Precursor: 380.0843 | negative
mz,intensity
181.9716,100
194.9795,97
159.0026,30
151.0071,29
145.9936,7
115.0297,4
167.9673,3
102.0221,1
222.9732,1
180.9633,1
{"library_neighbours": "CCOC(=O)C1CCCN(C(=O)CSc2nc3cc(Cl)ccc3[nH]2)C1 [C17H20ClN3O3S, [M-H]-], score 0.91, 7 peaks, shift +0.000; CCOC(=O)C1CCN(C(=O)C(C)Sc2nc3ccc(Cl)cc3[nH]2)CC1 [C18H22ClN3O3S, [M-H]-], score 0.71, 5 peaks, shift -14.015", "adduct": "[M-H]-", "neutral_mass": "381.0914", "formula": "C17H20ClN3O3S", "fragments": "194.9795 C8H4ClN2S-; 181.9716 C7H3ClN2S-; 159.0026 C8H3N2S-", "rdbe": "9", "smiles": "CCOC(=O)C1CCN(C(=O)CSc2nc3ccc(Cl)cc3[nH]2)CC1", "instrument": "Bruker timsTOF Pro 2", "collision_energy": "60 eV", "ccs": "187.9"}
